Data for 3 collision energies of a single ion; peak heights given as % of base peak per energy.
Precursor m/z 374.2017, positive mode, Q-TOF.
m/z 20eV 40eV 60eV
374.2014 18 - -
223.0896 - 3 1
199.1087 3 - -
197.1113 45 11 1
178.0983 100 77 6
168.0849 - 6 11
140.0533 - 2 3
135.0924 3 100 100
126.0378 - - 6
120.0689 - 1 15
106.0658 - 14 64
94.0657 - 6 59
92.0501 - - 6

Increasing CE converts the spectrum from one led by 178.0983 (C9H12N3O+) to one led by 135.0924 (C8H11N2+).
- Which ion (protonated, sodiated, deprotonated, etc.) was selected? [M+H]+
- Assign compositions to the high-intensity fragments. 197.1113 C10H17N2S+; 178.0983 C9H12N3O+; 168.0849 C9H14NS+; 135.0924 C8H11N2+; 120.0689 C7H8N2+; 106.0658 C7H8N+; 94.0657 C6H8N+
- MolecularFormula: C19H27N5OS
- Connectivity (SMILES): C1CCC(c2nc(CC)cs2)CN1C(=O)NCc1cccc(N(C)C)n1
- Library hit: N-{[6-(dimethylamino)pyridin-2-yl]methyl}-3-(4-ethyl-1,3-thiazol-2-yl)piperidine-1-carboxamide
